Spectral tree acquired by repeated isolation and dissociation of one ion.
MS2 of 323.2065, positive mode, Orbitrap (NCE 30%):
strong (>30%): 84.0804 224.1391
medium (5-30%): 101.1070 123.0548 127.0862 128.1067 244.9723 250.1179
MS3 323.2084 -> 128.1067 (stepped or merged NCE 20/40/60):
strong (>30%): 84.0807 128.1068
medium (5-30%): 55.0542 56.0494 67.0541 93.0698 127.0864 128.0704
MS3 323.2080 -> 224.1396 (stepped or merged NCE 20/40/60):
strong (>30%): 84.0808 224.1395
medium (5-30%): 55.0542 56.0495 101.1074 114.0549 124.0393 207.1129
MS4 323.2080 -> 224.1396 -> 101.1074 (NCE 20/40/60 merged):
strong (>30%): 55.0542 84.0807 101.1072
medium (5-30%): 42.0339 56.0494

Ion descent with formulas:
C16H27N4O3+ -(C9H13N3O2)-> C7H14NO+
C16H27N4O3+ -(C5H9NO)-> C11H18N3O2+ -(C6H5NO2)-> C5H13N2+
1. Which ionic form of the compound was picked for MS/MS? [M+H]+
2. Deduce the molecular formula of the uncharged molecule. C16H26N4O3
3. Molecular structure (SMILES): N(C(=O)N1CCC(NC(=O)Cc2cc(C)on2)CC1)C(C)(C)C
